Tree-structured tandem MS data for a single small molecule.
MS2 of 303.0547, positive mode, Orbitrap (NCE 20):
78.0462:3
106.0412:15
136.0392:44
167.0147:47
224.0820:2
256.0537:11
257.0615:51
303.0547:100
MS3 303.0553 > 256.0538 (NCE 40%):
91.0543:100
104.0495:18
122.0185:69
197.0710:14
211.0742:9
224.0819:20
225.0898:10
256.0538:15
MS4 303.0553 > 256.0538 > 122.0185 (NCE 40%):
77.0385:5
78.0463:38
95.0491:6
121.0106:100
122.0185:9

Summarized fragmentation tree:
C13H11N4O3S+ -(HNO2)-> C13H10N3OS+ -(C6H4N3O)-> C7H6S+
Question: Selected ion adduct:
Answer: [M+H]+
Question: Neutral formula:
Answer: C13H10N4O3S
Question: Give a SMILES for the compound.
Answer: O=[N+]([O-])c1ccc(CSc2n[nH]c(-c3ccco3)n2)cc1
